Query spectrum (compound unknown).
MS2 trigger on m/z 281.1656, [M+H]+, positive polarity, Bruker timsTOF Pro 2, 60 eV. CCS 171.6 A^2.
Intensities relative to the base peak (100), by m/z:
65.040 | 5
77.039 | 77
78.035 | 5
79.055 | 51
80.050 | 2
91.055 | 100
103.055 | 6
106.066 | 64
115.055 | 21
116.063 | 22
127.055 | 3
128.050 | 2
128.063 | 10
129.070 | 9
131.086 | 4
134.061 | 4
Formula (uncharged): C18H20N2O. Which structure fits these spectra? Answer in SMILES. CNc1cccc(C(=O)N2CCC(c3ccccc3)C2)c1.
